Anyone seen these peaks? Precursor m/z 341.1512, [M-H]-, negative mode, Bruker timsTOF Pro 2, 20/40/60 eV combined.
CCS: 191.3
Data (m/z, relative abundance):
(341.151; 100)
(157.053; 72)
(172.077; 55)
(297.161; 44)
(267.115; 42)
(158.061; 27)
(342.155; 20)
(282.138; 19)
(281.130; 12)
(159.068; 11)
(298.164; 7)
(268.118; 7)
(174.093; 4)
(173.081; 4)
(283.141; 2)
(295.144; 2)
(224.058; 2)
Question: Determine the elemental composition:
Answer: C19H22N2O4
Question: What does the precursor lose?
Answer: CO2 (carbon dioxide) to 297.161
Question: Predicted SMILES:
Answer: COc1ccc2nc(C)c(C(=O)NC3(C(=O)O)CCCCC3)cc2c1
